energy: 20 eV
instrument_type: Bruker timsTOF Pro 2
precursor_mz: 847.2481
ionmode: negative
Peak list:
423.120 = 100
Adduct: [2M-H]-
Neutral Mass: 424.1271
Formula: C18H16F4N6O2
Precursor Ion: C36H31F8N12O4-
